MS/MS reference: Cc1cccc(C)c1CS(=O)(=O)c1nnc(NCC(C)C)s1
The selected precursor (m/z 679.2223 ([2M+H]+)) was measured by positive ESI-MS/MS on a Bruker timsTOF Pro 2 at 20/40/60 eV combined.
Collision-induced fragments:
ProductMz | RelativeIntensity
--- | ---
340.1151 | 100
276.1529 | 80
119.0859 | 66
220.0904 | 12
170.0751 | 12
114.0118 | 4
99.0913 | 2
Ion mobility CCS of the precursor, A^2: 252.2
